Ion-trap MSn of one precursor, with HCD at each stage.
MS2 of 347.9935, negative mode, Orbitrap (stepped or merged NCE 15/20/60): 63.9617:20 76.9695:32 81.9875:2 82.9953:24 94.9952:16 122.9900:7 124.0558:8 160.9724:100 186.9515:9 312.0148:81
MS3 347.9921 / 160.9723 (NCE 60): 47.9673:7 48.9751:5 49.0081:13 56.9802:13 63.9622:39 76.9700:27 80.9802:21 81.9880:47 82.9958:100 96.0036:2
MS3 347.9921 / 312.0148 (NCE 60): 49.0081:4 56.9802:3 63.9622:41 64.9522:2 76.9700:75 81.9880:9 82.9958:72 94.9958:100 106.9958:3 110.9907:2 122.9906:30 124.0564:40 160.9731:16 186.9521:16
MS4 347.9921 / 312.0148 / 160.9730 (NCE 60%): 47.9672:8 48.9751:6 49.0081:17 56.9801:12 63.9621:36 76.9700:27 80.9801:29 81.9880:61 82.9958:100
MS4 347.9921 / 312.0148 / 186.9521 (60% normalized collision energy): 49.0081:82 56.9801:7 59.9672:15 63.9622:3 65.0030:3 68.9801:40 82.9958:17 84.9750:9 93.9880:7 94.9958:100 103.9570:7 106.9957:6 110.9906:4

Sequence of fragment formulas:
C13H12ClFNO3S2-, minus ClH gives C13H11FNO3S2-, minus C8H6FNO gives C5H5O2S2-
C13H12ClFNO3S2-, minus ClH gives C13H11FNO3S2-, minus C7H8FN gives C6H3O3S2-
Precursor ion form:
[M+Cl]-
What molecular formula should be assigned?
C13H12FNO3S2
Output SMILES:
Cc1ccc(F)cc1NC(=O)CS(=O)(=O)c1cccs1
